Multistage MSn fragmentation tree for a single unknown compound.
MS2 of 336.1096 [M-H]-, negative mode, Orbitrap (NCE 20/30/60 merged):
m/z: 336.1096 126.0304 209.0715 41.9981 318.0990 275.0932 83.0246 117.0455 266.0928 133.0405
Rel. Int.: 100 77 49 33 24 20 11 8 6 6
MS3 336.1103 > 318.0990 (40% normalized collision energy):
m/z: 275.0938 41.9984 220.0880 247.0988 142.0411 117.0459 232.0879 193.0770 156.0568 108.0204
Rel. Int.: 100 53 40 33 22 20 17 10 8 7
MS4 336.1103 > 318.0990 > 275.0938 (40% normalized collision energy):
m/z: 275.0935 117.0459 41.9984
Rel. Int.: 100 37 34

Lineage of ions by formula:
C17H14N5O3- -(H2O)-> C17H12N5O2- -(CHNO)-> C16H11N4O-
Suggest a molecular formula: C17H15N5O3. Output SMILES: Nc1c(C(=O)Nc2ccccc2Nc2ccccc2)[nH]c(=O)[nH]c1=O.
